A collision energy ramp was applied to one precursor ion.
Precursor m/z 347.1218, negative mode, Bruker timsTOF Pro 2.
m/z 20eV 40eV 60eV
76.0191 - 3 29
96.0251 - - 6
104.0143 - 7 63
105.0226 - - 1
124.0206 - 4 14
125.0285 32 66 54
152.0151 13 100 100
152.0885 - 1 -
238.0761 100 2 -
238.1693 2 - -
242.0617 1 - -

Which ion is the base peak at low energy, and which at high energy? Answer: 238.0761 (C11H11FN2O3-) and 152.0151 (C7H3FNO2-), respectively.
Q: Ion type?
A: [M-H]-
Q: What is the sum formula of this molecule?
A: C18H18F2N2O3
Q: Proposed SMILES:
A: CC(=O)NC(C)C(=O)Nc1ccc(OCc2cccc(F)c2)c(F)c1
